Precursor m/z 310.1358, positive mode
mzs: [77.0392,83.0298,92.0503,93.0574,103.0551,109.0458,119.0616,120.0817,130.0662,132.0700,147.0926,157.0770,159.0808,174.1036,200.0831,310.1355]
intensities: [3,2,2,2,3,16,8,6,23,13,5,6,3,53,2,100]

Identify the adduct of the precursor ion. [M+H]+. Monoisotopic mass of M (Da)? 309.1277. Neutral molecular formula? C18H16FN3O. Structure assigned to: 2-(3-fluorophenyl)-N-(4-methyl-1-phenyl-1H-pyrazol-5-yl)acetamide. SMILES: Cc1cnn(-c2ccccc2)c1NC(=O)Cc1cccc(F)c1. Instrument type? Bruker timsTOF Pro 2. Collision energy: 20/40/60 eV combined. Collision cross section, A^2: 168.2.
